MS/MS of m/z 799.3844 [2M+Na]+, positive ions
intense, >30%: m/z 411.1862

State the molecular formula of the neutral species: C22H26F2N2O2. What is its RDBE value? 10. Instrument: Bruker timsTOF Pro 2. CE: 20/40/60 eV combined. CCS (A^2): 295.2.
